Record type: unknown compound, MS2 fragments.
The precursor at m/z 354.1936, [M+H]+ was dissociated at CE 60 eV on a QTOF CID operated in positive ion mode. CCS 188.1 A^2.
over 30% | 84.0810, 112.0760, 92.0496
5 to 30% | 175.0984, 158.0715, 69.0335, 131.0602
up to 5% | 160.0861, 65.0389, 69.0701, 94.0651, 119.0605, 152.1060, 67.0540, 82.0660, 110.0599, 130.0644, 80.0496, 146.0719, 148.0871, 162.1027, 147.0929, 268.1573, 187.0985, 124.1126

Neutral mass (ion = [M+H]+): 354.1936 - 1.0073 = 353.1863 Da.
Accurate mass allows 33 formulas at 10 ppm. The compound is C19H23N5O2 (+3.3 ppm, 11 rings plus double bonds).
Reading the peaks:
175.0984 C9H11N4+, loss of C10H13NO2
158.0715 C9H8N3+, loss of C10H16N2O2
131.0602 C8H7N2+, loss of C11H17N3O2
112.0760 C6H10NO+, loss of C13H14N4O
92.0496 C6H6N+, loss of C13H18N4O2
84.0810 C5H10N+, loss of C14H14N4O2; tetrahydropyridinium (piperidine type)
69.0335 C4H5O+, loss of C15H19N5O
Cleaved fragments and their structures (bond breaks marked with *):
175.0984 *Nc1cnn(Cc2ccccn2)c1
158.0715 *c1cnn(Cc2ccccn2)c1
92.0496 *Cc1ccccn1
84.0810 *C1CCCN(*)C1
The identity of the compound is O=C(Nc1cnn(Cc2ccccn2)c1)C1CCCN(C(=O)C2CC2)C1, formula C19H23N5O2.
